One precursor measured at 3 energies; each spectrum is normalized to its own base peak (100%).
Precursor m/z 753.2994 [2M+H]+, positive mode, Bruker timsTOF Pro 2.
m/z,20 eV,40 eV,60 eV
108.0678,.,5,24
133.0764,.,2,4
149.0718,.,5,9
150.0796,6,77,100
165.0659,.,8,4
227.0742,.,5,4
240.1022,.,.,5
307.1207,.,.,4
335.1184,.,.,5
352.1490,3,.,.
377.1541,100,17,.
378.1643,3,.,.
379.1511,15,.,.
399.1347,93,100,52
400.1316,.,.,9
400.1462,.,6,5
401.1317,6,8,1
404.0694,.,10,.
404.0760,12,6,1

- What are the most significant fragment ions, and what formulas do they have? 150.0796 C8H10N2O+, 108.0678 C6H8N2+
- Formula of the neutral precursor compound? C19H24N2O4S
- Annotation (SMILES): COc1cc(C)c(C(C)C)cc1S(=O)(=O)Nc1ccc(NC(C)=O)cc1
